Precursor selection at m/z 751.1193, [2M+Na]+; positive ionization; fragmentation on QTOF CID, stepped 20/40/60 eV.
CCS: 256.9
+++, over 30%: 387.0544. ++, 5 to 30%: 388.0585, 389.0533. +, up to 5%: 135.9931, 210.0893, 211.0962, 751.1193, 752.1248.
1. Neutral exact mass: 364.0648
2. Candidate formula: C17H17ClN2O3S
3. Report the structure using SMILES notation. CC(C(=O)N1CCCc2ccccc21)S(=O)(=O)c1ncccc1Cl
